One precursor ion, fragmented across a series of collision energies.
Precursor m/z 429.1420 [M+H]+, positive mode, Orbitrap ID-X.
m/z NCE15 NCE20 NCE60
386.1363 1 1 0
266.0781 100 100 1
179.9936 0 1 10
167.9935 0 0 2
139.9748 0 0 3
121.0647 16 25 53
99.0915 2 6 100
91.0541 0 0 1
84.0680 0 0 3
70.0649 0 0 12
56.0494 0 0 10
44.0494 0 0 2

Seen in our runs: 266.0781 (C12H16N3S2+) tops the low-energy scan, 99.0915 (C5H11N2+) tops the high-energy scan.
{"formula": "C21H24N4O2S2", "smiles": "COc1ccc(CNC(=O)N2CCN(Cc3nc(-c4cccs4)cs3)CC2)cc1"}
